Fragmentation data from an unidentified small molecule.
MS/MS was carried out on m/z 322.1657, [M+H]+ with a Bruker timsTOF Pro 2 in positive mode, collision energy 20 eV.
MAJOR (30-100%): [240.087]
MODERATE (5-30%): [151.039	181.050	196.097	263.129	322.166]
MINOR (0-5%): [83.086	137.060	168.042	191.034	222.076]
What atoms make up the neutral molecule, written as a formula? C17H23NO5
Please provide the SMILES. CNC(=O)COc1ccc(C(=O)OC2CCCCC2)cc1OC
